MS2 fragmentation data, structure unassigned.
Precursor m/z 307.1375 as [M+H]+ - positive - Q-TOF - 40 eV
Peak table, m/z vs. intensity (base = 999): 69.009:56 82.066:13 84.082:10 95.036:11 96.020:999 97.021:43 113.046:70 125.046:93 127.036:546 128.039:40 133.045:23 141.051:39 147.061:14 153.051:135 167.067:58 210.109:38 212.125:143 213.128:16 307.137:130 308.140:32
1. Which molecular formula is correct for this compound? C15H16F2N4O
2. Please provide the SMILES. O=C(c1nc[nH]n1)N1CCC(Cc2ccc(F)c(F)c2)CC1
3. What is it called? 4-[(3,4-difluorophenyl)methyl]-1-(1H-1,2,4-triazole-3-carbonyl)piperidine
